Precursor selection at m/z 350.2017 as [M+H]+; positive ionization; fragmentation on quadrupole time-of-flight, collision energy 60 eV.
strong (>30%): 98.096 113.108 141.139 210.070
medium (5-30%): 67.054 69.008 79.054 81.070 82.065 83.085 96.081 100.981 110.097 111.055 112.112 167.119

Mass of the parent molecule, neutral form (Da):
349.1936
Best-matching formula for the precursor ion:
C17H28N5OS+
Q: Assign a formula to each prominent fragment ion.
210.070 C9H12N3OS+, 141.139 C8H17N2+, 113.108 C6H13N2+, 98.096 C6H12N+, 96.081 C6H10N+
Give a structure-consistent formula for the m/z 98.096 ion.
C6H12N+
If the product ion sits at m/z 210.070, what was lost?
C8H16N2
Deduce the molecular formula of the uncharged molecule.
C17H27N5OS
In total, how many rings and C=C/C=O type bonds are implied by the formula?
7
Groups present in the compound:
tertiary amine, urea, pyrrolidine
Give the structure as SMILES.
CN1C2CCC1CN(C(=O)Nc1nnc(CC3CCCC3)s1)CC2
